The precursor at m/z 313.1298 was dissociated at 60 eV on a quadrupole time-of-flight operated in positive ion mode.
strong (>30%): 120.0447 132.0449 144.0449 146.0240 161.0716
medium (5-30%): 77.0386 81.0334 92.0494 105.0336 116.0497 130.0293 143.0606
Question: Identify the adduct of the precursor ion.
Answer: [M+H]+
Question: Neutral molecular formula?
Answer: C16H16N4O3
Question: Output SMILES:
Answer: C(NC(=O)NCc1nc2ccccc2c(=O)n1C)c1ccco1
Question: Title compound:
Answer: 3-[(furan-2-yl)methyl]-1-[(3-methyl-4-oxo-3,4-dihydroquinazolin-2-yl)methyl]urea
